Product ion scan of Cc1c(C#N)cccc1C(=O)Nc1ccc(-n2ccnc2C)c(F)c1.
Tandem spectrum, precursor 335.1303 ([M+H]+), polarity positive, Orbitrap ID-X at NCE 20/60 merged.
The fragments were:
81.0447 (16, C4H5N2+), 89.0386 (2, C7H5+), 104.0494 (5, C7H6N+), 111.0478 (3, C6H6FN+), 116.0494 (29, C8H6N+), 124.0557 (7), 125.0397 (3), 132.0444 (6, C8H6NO+), 144.0444 (68, C9H6NO+), 149.0510 (6), 152.0507 (9), 164.0746 (7), 191.0855 (34), 192.0934 (2, C10H11FN3+), 193.0774 (7), 218.0728 (2, C11H9FN3O+), 335.1300 (100, C19H16FN4O+)
